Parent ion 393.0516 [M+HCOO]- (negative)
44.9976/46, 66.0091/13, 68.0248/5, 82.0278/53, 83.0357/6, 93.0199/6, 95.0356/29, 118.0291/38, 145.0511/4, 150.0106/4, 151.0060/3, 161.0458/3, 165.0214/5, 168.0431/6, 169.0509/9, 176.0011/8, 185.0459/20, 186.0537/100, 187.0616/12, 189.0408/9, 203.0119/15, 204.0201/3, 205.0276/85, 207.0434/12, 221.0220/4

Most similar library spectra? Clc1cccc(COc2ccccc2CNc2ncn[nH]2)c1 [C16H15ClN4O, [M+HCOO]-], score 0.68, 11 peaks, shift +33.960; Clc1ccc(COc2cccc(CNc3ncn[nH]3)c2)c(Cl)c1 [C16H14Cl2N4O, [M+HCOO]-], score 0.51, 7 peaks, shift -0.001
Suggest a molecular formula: C16H14Cl2N4O
Annotate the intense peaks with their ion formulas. 205.0276 C9H6ClN4-, 187.0616 C9H7N4O-, 186.0537 C9H6N4O-, 185.0459 C9H5N4O-, 118.0291 C7H4NO-, 95.0356 C3H3N4-, 82.0278 C2H2N4-, 66.0091 C2N3-
Calculate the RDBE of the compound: 11
Connectivity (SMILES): Clc1ccc(OCc2ccccc2Cl)c(CNc2ncn[nH]2)c1
Name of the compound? N-{5-chloro-2-[(2-chlorobenzyl)oxy]benzyl}-1H-1,2,4-triazol-3-amine
Instrument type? Orbitrap ID-X
Collision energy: NCE 60
